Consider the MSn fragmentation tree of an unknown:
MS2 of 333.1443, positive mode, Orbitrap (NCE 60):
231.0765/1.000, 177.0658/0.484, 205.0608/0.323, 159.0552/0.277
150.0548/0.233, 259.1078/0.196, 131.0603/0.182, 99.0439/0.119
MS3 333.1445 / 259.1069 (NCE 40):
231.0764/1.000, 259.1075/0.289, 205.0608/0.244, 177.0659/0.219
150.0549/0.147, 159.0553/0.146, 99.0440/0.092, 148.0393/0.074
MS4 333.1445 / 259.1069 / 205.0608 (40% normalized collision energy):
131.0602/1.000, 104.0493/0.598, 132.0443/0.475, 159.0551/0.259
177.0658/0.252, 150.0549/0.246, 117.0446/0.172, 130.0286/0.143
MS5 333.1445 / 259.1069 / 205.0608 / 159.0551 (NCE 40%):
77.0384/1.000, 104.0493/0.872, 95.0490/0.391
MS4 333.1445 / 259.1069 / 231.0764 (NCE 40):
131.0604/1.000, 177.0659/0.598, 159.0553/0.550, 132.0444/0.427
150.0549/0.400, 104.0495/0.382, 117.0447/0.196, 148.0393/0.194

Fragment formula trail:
C17H21N2O5+, minus C3H6O2 gives C14H15N2O3+, minus C4H6 gives C10H9N2O3+, minus CH2O2 gives C9H7N2O+
C17H21N2O5+, minus C3H6O2 gives C14H15N2O3+, minus C2H4 gives C12H11N2O3+
Question: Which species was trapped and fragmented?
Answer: [M+H]+
Question: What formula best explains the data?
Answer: C17H20N2O5
Question: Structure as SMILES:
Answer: CCOC(=O)C(CC)c1cc2n(c(=O)c1C#N)CCC21OCCO1
